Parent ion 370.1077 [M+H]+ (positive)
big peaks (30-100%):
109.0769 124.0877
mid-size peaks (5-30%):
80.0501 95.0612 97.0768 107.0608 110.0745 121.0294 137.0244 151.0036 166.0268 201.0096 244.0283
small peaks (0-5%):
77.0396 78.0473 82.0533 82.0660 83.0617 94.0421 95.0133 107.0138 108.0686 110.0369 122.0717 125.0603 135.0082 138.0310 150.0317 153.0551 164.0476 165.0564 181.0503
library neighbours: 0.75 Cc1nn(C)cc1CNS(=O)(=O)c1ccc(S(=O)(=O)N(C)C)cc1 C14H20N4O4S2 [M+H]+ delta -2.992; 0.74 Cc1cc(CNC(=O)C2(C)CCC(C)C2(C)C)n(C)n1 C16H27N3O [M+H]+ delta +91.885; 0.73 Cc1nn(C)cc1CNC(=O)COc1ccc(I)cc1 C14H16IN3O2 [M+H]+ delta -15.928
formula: C15H19N3O6S
diagnostic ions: 77.0396 = phenyl
smiles: COc1cc(S(=O)(=O)NCc2cc(C)nn2C)cc(C(=O)O)c1OC
instrument: Bruker timsTOF Pro 2
collision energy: 60 eV
ccs: 174.9
